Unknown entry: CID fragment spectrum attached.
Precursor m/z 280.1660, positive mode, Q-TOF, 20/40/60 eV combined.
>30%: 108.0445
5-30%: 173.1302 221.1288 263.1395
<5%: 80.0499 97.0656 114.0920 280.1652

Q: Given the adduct [M+H]+, what is the neutral mass? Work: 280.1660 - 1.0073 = 279.1587 Da.
Note: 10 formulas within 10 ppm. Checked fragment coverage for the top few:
C14H21N3O3 +1.5 ppm, 93%
C12H23F2N3S +2.3 ppm, 14%
C8H22N7O2P +5.2 ppm, 5%
m/z 108.0445 is explained by C14H21N3O3 as C6H6NO+; no subformula of C12H23F2N3S matches it.
Fragment-based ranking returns C14H21N3O3; error = +1.5 ppm, RDBE = 6.
Sub-formulas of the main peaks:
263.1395 C14H19N2O3+, loss of ammonia (H3N)
221.1288 C12H17N2O2+, loss of C2H5NO
173.1302 C8H17N2O2+, loss of C6H5NO
114.0920 C6H12NO+, loss of C8H10N2O2
108.0445 C6H6NO+, loss of C8H16N2O2
Assign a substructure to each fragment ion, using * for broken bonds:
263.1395 *C(=O)CC(NC(=O)c1cc[nH]c1C)C1CCOCC1
221.1288 *C(NC(=O)c1cc[nH]c1C)C1CCOCC1
173.1302 *NC(CC(N)=O)C1CCOCC1
114.0920 *NC(*)C1CCOCC1
The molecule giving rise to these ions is Cc1[nH]ccc1C(=O)NC(CC(N)=O)C1CCOCC1 (C14H21N3O3).
